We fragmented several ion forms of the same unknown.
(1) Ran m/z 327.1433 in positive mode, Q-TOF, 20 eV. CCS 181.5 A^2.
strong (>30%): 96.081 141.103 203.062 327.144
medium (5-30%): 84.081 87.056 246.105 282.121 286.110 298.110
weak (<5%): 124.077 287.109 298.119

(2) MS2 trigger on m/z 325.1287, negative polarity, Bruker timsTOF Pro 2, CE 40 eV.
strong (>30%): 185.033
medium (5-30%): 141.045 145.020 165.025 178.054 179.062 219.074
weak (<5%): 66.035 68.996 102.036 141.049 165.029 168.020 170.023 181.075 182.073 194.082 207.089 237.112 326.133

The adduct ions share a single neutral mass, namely 326.1360 from 327.1433 as [M+H]+; 326.1360 from 325.1287 as [M-H]-.
{"formula": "C15H17F3N4O", "fragments": "from the [M-H]- precursor, 219.074 C12H9F2N2-, 185.033 C8H4F3N2-, 179.062 C12H7N2-, 145.020 C8H2FN2-, 141.045 C9H5N2-", "smiles": "N#Cc1ccc(C(F)(F)F)c(NC2CCN(CC(N)=O)CC2)c1"}
